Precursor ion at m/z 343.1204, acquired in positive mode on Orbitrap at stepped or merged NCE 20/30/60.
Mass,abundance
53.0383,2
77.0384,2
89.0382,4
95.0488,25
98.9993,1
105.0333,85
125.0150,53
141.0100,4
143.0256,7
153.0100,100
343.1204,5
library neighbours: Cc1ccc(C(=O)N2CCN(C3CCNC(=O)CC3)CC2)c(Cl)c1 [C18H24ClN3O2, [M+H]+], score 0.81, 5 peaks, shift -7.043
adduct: [M+H]+
formula: C19H19ClN2O2
precursor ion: C19H20ClN2O2+
diagnostic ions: 125.0150 = chlorobenzyl; 105.0333 = benzoyl; 77.0384 = phenyl
groups: amide; benzene ring; piperazine; aryl chloride
smiles: Cc1ccc(Cl)cc1C(=O)N1CCN(C(=O)c2ccccc2)CC1
